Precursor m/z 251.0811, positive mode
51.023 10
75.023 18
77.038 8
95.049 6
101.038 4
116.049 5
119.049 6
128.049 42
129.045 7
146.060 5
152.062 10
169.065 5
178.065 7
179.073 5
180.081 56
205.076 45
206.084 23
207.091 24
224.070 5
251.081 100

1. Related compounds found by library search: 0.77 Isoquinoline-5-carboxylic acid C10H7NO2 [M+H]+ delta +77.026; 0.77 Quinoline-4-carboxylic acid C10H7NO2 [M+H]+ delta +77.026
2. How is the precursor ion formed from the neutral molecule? [M+H]+
3. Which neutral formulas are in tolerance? C12H14ClF3 (+0.8 ppm), C15H10N2O2 (-1.6 ppm), C10H10F4N2O (+3.6 ppm); 12 CHNOPSFCl formulas within 5 ppm
4. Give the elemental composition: C15H10N2O2
5. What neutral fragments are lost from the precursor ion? CO2 (carbon dioxide) to 207.091, CH2O2 (formic acid (or H2O + CO)) to 205.076
6. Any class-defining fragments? 77.038 = phenyl
7. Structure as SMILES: O=C(O)c1cc(-c2cccnc2)nc2ccccc12
8. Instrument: Orbitrap ID-X, MSn scans merged into one pseudo-MS2
9. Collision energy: merged NCE 20/40/60
